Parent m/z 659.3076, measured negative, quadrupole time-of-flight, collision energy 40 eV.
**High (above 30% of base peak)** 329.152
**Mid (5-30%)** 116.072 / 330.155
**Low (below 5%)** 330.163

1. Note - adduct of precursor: [2M-H]-
2. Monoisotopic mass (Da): 330.1580
3. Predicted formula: C18H22N2O4
4. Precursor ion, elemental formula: C36H43N4O8-
5. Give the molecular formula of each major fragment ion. 329.152 C18H21N2O4-, 116.072 C5H10NO2-
6. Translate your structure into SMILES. c1ccccc1-c1cnc(CCCC(=O)NC(C(=O)O)C(C)C)o1
